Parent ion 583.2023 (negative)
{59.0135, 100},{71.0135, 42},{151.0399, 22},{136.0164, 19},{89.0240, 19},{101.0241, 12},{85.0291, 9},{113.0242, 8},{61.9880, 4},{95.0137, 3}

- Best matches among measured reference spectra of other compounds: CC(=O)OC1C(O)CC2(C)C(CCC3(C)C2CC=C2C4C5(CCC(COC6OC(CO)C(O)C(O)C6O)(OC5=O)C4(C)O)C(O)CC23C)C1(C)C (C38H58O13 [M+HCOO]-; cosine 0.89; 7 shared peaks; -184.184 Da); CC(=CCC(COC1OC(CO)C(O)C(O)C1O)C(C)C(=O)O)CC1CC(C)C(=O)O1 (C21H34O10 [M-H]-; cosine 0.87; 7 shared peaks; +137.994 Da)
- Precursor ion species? [M+HCOO]-
- What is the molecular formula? C26H34O12
- Class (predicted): Lignans, neolignans and related compounds / Lignan glycosides
- Functional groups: phenol, alcohol, methoxy, glycoside, benzene ring
- Structural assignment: COc1cc(C2OCC(C(OC3OC(CO)C(O)C(O)C3O)c3ccc(O)c(OC)c3)C2CO)ccc1O
- Name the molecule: Tanegoside (Not validated)
- Which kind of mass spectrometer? Orbitrap ID-X
- Collision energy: 60% (normalized)
